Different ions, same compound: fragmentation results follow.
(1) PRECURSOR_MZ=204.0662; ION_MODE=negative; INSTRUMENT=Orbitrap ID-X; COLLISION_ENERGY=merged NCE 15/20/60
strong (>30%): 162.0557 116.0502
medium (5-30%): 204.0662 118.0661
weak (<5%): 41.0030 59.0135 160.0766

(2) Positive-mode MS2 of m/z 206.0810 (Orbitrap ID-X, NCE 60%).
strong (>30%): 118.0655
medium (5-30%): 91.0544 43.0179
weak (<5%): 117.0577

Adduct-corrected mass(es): 205.0735 from 204.0662 as [M-H]-; 205.0737 from 206.0810 as [M+H]+.
- MolecularFormula: C11H11NO3
- Which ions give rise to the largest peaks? from the [M+H]+ precursor, 118.0655 C8H8N+; 91.0544 C7H7+; 43.0179 C2H3O+
- Structure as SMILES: CC(=O)N1c2ccccc2CC1C(=O)O
